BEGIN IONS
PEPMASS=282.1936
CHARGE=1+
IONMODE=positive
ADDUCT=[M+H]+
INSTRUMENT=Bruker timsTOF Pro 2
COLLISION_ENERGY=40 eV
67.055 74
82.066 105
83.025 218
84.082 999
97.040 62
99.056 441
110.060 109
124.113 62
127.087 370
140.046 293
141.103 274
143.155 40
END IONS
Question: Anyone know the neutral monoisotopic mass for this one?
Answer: 281.1852
Question: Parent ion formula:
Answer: C13H24N5O2+
Question: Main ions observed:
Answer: 141.103 C7H13N2O+; 140.046 C5H6N3O2+; 127.087 C6H11N2O+; 110.060 C6H8NO+; 99.056 C4H7N2O+; 84.082 C5H10N+; 83.025 C3H3N2O+; 82.066 C5H8N+
Question: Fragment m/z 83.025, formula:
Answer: C3H3N2O+
Question: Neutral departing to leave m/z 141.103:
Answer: C6H11N3O
Question: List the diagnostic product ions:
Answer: 84.082 = tetrahydropyridinium (piperidine type)
Question: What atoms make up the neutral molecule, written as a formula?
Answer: C13H23N5O2
Question: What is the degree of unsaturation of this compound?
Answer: 5
Question: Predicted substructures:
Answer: secondary amine; urea; piperidine
Question: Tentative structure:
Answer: Cc1noc(CNC(=O)N2CCC(NC(C)C)CC2)n1
